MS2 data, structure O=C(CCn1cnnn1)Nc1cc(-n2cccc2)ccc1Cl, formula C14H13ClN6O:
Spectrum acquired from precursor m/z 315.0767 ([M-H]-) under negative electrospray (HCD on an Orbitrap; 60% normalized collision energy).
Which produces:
{"msms": [[42.0092, 4], [69.0200, 100, "CHN4-"], [155.0606, 17], [191.0372, 38]]}
